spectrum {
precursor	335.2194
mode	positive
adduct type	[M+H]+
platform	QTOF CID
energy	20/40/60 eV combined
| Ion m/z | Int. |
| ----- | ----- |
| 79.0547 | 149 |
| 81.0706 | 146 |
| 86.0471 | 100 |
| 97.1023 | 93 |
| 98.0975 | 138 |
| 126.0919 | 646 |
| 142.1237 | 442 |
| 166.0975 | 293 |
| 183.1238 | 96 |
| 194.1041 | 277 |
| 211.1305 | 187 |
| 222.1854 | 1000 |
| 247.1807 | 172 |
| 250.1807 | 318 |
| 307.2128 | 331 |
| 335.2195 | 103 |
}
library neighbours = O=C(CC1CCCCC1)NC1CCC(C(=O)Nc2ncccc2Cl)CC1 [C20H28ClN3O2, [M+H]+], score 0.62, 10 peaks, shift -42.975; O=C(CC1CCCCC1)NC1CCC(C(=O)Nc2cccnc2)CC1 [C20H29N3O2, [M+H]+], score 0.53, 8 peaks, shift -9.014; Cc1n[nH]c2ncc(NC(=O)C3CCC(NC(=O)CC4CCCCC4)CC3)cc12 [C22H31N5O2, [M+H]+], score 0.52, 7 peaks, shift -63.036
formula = C16H26N6O2
fragments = 250.1807 C15H24NO2+, 222.1854 C14H24NO+, 194.1041 C8H12N5O+, 142.1237 C8H16NO+, 126.0919 C7H12NO+
smiles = O=C(CC1CCCCC1)NC1CCC(C(=O)Nc2nnn[nH]2)CC1
name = 4-(2-cyclohexylacetamido)-N-(1H-1,2,3,4-tetrazol-5-yl)cyclohexane-1-carboxamide
